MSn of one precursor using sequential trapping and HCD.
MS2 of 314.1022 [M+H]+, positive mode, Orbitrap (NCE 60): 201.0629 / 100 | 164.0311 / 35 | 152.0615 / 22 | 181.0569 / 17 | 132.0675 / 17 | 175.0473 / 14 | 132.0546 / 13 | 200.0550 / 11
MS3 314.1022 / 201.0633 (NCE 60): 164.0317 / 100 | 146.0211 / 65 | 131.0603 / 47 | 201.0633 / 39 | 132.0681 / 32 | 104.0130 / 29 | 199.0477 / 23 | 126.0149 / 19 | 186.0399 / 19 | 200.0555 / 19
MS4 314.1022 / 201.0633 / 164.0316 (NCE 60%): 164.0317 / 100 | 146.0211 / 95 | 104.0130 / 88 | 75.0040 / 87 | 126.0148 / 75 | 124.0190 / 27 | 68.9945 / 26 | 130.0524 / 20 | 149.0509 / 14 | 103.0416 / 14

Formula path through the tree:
C13H12F4N5+, minus C4H4FN3 gives C9H8F3N2+, minus FH4N gives C9H4F2N+
Molecular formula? C13H11F4N5. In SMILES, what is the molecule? Fc1cncnc1NC1CN(c2cc(C(F)(F)F)ccn2)C1.
